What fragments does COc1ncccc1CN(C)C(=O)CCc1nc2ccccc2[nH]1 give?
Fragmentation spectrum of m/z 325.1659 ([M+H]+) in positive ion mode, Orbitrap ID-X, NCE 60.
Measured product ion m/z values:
above 30% of base peak:
110.060,173.071,131.060,122.060
5-30%:
145.076,94.065,92.049,172.087,65.038
below 5%:
124.075,162.102
